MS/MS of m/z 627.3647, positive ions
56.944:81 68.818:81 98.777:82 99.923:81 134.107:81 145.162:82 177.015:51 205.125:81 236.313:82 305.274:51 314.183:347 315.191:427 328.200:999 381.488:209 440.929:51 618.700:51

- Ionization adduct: [2M+H]+
- Exact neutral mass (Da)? 313.1790
- Identify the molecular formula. C18H23N3O2
- Contained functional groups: amide, secondary amine, benzene ring, piperidine, pyrrolidine
- SMILES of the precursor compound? O=C(NC1CC1)c1ccc(C(=O)N2CCCC3CNCC32)cc1
- MS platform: Bruker timsTOF Pro 2
- Collision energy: 20 eV
- CCS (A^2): 262.4
